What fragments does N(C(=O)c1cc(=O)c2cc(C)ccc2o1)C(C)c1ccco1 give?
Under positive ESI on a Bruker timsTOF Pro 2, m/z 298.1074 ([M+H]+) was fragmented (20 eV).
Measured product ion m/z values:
#mass, Abundance, label
95.050, 0.220, C6H7O+
110.060, 0.023, C6H8NO+
161.060, 0.054, C10H9O2+
204.066, 1.000, C11H10NO3+
230.081, 0.020, C13H12NO3+
270.113, 0.027, C16H16NO3+
298.108, 0.618, C17H16NO4+
CCS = 173.0
